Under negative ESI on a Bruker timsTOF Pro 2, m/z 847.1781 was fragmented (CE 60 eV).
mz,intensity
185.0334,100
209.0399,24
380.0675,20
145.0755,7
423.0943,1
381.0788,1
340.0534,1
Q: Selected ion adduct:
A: [2M-H]-
Q: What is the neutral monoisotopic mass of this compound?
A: 424.0929
Q: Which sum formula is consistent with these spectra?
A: C17H15F3N6O2S
Q: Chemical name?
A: 1-({1-[4-(trifluoromethyl)phenyl]-1H-1,2,3,4-tetrazol-5-yl}methyl)-2,3-dihydro-1H-indole-5-sulfonamide
Q: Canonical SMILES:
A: c1(-n2nnnc2CN2CCc3cc(S(N)(=O)=O)ccc32)ccc(C(F)(F)F)cc1
